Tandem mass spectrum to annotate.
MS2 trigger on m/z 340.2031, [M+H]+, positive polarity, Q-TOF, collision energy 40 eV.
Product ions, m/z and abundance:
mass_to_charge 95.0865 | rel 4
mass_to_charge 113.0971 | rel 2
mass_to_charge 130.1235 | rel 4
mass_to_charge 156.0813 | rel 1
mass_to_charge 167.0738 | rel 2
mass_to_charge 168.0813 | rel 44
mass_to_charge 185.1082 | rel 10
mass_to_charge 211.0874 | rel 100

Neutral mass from [M+H]+: 340.2031 - 1.0073 = 339.1958 Da.
There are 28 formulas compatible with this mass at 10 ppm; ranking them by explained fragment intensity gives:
C20H25N3O2 +3.4 ppm, 100%
C10H23F2N9O2 +4.6 ppm, 99%
C11H27FN7O2P +3.1 ppm, 98%
C12H27ClFN7O +2.5 ppm, 66%
C12H29N5O4S +5.3 ppm, 66%
C20H25N3O2 accounts for the largest share of fragment intensity and is selected (+3.4 ppm, RDBE 10).
Interpretation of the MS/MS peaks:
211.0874 C13H11N2O+, loss of C7H15NO
185.1082 C12H13N2+, loss of C8H13NO2
168.0813 C12H10N+, loss of C8H16N2O2
130.1235 C7H16NO+, loss of C13H10N2O
95.0865 C7H11+, loss of C13H15N3O2
Our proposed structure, n1cccc(-c2ccc(CNC(=O)NCCC3CCCCO3)cc2)c1, matches the formula C20H25N3O2.
